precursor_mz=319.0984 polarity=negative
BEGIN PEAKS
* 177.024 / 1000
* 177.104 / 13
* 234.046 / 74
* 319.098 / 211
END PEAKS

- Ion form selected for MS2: [M-H]-
- Neutral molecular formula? C13H16N6O2S
- Formula, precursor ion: C13H15N6O2S-
- Suggested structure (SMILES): CNC(=O)CCN(C)C(=O)Nc1nnc(-c2ccccn2)s1
- Which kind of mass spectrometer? Bruker timsTOF Pro 2
- Energy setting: 20/40/60 eV combined
- CCS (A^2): 177.4
